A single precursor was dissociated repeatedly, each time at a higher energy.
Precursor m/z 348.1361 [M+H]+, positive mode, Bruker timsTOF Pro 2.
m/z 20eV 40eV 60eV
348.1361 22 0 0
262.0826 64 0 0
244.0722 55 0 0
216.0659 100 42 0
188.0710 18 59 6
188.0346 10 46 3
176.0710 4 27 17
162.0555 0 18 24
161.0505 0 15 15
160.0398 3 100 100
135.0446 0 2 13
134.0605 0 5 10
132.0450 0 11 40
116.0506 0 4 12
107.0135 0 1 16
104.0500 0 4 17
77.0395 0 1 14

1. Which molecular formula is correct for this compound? C17H18FN3O4
2. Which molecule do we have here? (3-fluorocyclobutyl)methyl 1-(2,3-dihydro-1,4-benzodioxin-6-yl)-5-methyl-1H-1,2,3-triazole-4-carboxylate
3. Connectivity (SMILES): Cc1c(C(=O)OCC2CC(F)C2)nnn1-c1ccc2c(c1)OCCO2
